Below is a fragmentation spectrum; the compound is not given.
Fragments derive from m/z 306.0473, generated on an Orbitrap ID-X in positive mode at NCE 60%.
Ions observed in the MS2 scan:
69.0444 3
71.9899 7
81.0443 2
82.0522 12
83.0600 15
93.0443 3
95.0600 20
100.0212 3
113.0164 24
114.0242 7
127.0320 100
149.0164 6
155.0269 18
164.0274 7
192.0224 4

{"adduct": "[M+H]+", "formula": "C12H11N5OS2", "groups": "amide, thioether, benzene ring, imidazole", "smiles": "Cn1ccnc1SCC(=O)Nc1cccc2nsnc12", "name": "N-(2,1,3-benzothiadiazol-4-yl)-2-[(1-methyl-1H-imidazol-2-yl)sulfanyl]acetamide"}
